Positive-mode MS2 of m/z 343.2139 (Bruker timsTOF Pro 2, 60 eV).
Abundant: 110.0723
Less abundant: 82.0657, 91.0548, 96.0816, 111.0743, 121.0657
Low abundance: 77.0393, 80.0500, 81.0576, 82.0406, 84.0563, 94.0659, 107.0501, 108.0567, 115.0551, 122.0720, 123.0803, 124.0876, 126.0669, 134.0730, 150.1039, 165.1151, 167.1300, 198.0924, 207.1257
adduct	[M+H]+
neutral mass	342.2056
formula	C19H26N4O2
rdbe	9
groups	amide, benzene ring, piperidine
smiles	CC(C)c1ccccc1OCC(=O)N1CCC(c2nncn2C)CC1
